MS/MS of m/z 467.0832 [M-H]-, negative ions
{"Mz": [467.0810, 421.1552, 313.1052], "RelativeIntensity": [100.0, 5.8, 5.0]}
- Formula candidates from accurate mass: C20H20O13 (+0.2 ppm), C30H16ClF3 (+2.6 ppm), C28H12F4N2O (+4.1 ppm); 218 CHNOPSFCl formulas within 5 ppm
- What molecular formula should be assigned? C20H20O13
- Which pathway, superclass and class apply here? Shikimates and Phenylpropanoids > Phenolic acids (C6-C1) > Gallotannins
- What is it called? Ginnalin a
- Assigned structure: O=C(OCC1OCC(OC(=O)c2cc(O)c(O)c(O)c2)C(O)C1O)c1cc(O)c(O)c(O)c1
- In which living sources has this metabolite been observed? Acer rubrum, Acer tataricum, Acer pycnanthum
- MS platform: Orbitrap ID-X
- Energy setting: NCE 20
